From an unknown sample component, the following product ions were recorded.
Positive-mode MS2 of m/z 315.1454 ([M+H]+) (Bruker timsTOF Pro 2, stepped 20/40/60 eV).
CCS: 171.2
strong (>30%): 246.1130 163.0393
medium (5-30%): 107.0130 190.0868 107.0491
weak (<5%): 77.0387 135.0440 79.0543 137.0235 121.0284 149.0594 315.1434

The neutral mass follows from [M+H]+ as 315.1454 - 1.0073 = 314.1381 Da.
Neutral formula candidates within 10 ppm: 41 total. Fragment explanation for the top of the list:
C16H18N4O3 +0.7 ppm, 100%
C9H18N10OS -1.4 ppm, 100%
C13H19FN4O4 -2.9 ppm, 100%
C11H19ClN8O +3.5 ppm, 100%
Parsimony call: C16H18N4O3 (+0.7 ppm, RDBE 10) beats C9H18N10OS, which covers the fragments equally but needs more heteroatom kinds.
The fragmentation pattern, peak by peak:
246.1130 C14H16NO3+, loss of C2H3N3
190.0868 C11H12NO2+, loss of C5H7N3O
163.0393 C9H7O3+, loss of C7H12N4
135.0440 C8H7O2+, loss of C8H12N4O
107.0491 C7H7O+, loss of C9H12N4O2
107.0130 C6H3O2+, loss of C10H16N4O
79.0543 C6H7+, loss of C10H12N4O3
77.0387 C6H5+, loss of C10H14N4O3; phenyl
The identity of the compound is O=C(c1cccc2c1OCCO2)N1CCCC1Cn1ccnn1, formula C16H18N4O3.
